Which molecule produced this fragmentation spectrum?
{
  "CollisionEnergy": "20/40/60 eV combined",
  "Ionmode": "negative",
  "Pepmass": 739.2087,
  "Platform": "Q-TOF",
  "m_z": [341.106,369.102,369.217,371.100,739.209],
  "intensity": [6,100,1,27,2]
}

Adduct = [2M-H]-
Formula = C20H19ClN2O3
Smiles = C1(=O)COc2ccc(C(=O)NC(c3ccc(Cl)cc3)C3CCC3)cc2N1
